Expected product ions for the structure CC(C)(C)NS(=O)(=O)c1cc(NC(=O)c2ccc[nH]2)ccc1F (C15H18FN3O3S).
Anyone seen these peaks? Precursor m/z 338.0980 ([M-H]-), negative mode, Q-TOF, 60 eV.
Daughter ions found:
63.964[168] [O2S-]  66.036[71]  88.020[63] [C6H2N-]  89.028[245]  104.039[41]  109.034[1000]  110.041[117] [C6H5FN-]  120.012[26] [C3H6NO2S-]  125.052[25]  130.055[27]  136.045[235] [C4H10NO2S-]  140.051[113] [C7H7FNO-]  172.995[35] [C6H4FNO2S-]  189.013[43]  189.017[21]  201.048[119]  245.079[31]
